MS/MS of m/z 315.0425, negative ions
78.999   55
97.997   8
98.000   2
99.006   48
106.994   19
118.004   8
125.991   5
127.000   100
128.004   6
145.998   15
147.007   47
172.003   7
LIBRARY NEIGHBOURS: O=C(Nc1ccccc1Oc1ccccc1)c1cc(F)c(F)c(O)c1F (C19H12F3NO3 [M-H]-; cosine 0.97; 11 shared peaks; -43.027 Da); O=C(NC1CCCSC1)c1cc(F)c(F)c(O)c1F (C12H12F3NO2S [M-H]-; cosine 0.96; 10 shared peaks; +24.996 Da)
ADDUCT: [M-H]-
FORMULA: C13H11F3N2O2S
SMILES: Cc1nc(CNC(=O)c2cc(F)c(F)c(O)c2F)c(C)s1
INSTRUMENT: Bruker timsTOF Pro 2
COLLISION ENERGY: 60 eV
CCS: 172.7
